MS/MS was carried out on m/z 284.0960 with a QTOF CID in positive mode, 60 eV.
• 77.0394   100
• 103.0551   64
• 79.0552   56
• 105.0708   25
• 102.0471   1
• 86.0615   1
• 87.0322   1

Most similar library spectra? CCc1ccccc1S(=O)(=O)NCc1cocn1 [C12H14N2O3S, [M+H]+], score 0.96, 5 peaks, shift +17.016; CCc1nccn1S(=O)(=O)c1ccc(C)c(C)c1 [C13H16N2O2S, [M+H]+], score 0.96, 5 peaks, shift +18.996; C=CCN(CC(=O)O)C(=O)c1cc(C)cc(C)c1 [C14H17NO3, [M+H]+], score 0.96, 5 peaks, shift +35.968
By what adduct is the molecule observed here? [M+H]+
Chemical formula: C13H17NO4S
Functional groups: carboxylic acid, sulfonamide, benzene ring, pyrrolidine
Proposed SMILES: CCc1cccc(S(=O)(=O)N2CCC(C(=O)O)C2)c1
